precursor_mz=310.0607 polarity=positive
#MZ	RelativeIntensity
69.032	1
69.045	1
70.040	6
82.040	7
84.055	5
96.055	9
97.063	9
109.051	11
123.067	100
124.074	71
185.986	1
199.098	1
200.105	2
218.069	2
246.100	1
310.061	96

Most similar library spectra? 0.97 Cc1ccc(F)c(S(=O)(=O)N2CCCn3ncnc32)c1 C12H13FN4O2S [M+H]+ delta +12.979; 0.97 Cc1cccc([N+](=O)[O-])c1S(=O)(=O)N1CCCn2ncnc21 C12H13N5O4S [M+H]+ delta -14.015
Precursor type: [M+H]+
Formulas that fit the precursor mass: C11H11N5O4S (+0.8 ppm), C8H9F2N5O6 (+4.3 ppm), C11H16FNO4S2 (+9.5 ppm); 66 CHNOPSFCl formulas within 10 ppm
Assigned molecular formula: C11H11N5O4S
What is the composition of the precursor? C11H12N5O4S+
rdbe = 9
Connectivity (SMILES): O=[N+]([O-])c1ccccc1S(=O)(=O)N1CCCn2ncnc21
MS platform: Bruker timsTOF Pro 2
Which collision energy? stepped 20/40/60 eV
CCS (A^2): 156.4
